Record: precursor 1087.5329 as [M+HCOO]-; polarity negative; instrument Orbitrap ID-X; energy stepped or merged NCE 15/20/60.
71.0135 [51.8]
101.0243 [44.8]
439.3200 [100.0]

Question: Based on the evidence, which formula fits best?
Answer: C52H82O21
Question: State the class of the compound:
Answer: Prenol lipids / Terpene glycosides
Question: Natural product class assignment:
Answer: Terpenoids; Triterpenoids; Oleanane triterpenoids
Question: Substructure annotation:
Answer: ester; alcohol; glycoside
Question: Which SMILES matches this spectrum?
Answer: C=C1CCC2(C(=O)OC3OC(CO)C(O)C(O)C3O)CCC3(C)C(=CCC4C5(C)CCC(OC6OC(CO)C(OC7OC(C)C(O)C(O)C7O)C(OC7OCC(O)C(O)C7O)C6O)C(C)(C)C5CCC43C)C2C1
